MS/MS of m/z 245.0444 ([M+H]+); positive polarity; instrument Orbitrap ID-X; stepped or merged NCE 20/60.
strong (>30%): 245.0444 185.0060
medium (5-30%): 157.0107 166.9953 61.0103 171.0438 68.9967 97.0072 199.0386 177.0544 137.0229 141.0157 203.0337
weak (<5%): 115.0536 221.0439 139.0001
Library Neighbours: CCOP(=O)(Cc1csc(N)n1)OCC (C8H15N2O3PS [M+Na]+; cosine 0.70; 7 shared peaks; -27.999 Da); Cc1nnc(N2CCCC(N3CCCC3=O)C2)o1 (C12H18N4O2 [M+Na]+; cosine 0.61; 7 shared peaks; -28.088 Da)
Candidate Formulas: C13H8O5 (-0.2 ppm), C9H4F4N4 (-0.4 ppm), C8H9ClN4O3 (+3.3 ppm), C7H14Cl2N2O3 (-4.2 ppm), C10H9FO6 (-4.9 ppm); 12 CHNOPSFCl formulas within 5 ppm
Formula: C13H8O5
Fragments: 199.0386 C12H7O3+
Rdbe: 10
Class: Organoheterocyclic compounds > Benzopyrans
Smiles: O=c1c2cc(O)ccc2oc2cc(O)cc(O)c12
Name: Gentisein
Reported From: Gentiana lutea, Garcinia dulcis, Securidaca inappendiculata, among others
